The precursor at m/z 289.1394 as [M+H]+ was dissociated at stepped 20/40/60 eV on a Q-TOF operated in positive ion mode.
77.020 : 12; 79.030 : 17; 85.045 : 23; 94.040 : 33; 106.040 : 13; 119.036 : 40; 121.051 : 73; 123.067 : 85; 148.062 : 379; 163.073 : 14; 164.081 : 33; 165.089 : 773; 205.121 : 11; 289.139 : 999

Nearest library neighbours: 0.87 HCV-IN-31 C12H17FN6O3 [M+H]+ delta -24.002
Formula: C11H15F3N6
Formula, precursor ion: C11H16F3N6+
From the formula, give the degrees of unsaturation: 6
In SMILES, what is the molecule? CCC(CC(F)(F)F)Nc1nc(N)c2cnn(C)c2n1
